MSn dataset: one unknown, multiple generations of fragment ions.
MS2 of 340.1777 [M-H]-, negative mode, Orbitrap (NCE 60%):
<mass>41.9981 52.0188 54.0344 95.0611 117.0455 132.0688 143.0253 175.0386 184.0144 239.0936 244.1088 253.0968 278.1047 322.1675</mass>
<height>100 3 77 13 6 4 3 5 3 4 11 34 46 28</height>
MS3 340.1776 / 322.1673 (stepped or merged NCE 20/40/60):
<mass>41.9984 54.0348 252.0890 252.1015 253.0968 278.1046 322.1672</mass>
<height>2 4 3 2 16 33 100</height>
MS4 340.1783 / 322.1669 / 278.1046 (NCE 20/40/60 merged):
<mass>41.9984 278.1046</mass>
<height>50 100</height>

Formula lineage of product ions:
C18H22N5O2-, minus H2O gives C18H20N5O-, minus C3H8 gives C15H12N5O-
FORMULA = C18H23N5O2
SMILES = Cc1cc(C(=O)Nc2ccc(C(N)=O)c(N3CCCCC3)c2)n(C)n1
